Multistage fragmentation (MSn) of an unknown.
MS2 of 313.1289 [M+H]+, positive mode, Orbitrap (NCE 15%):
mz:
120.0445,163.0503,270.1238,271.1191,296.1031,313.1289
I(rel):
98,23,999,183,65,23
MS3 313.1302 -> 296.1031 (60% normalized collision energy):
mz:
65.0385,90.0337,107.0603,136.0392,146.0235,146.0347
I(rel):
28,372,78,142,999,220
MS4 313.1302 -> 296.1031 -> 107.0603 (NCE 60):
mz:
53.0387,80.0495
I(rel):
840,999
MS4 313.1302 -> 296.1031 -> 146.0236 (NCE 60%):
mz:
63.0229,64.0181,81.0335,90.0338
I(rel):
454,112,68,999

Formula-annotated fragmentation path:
C16H17N4O3+ -(H3N)-> C16H14N3O3+ -(C10H7NO3)-> C6H7N2+
C16H17N4O3+ -(H3N)-> C16H14N3O3+ -(C8H10N2O)-> C8H4NO2+
{"formula": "C16H16N4O3", "smiles": "CC(=O)Nc1ccc(NC(=O)c2ccc(NC(N)=O)cc2)cc1"}
